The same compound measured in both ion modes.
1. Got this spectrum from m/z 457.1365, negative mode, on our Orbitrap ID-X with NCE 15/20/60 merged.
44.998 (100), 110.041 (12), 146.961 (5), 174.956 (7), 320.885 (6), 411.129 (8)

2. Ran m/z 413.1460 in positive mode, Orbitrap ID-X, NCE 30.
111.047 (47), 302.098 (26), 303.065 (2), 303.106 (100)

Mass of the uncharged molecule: 412.1383 from 457.1365 as [M+HCOO]-, 412.1387 from 413.1460 as [M+H]+.
{"formula": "C26H18F2N2O", "fragments": "from the [M+H]+ precursor, 303.106 C20H14FNO+; 302.098 C20H13FNO+; 111.047 C6H6FN+", "smiles": "O=C1c2ccccc2C(Cc2ccnc(F)c2)(Cc2ccnc(F)c2)c2ccccc21"}
